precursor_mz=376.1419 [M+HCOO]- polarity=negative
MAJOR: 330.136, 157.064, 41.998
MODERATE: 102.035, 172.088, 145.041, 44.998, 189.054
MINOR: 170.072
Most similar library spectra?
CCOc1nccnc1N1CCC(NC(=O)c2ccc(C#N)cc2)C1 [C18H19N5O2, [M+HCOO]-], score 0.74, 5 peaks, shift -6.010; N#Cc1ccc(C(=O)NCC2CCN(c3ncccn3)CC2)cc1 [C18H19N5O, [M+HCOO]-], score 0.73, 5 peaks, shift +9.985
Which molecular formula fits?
C19H17N5O
Write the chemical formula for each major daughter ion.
330.136 C19H16N5O-; 172.088 C10H10N3-; 170.072 C10H8N3-; 157.064 C9H7N3-; 145.041 C8H5N2O-; 102.035 C7H4N-; 41.998 CNO-
Determine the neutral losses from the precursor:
CH2O2 (formic acid from the adduct) to 330.136
Give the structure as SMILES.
c1cccc(-c2nnc(CCNC(=O)c3cccc(C#N)c3)n2C)c1
Instrument:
Orbitrap ID-X, MSn scans merged into one pseudo-MS2
Energy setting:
NCE 15/20/40/60 merged
